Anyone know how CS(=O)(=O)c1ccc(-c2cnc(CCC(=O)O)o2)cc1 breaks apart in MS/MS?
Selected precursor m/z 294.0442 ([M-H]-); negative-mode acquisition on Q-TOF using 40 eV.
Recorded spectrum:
STRONG, 30-100%	143.0372
MEDIUM, 5-30%	222.0239 [C10H8NO3S-]	180.0128 [C8H6NO2S-]	155.0168 [C7H7O2S-]	139.9936 [C6H4O2S-]	171.0687 [C11H9NO-]
WEAK, 0-5%	101.0273	78.9861 [CH3O2S-]	94.0300 [C5H4NO-]
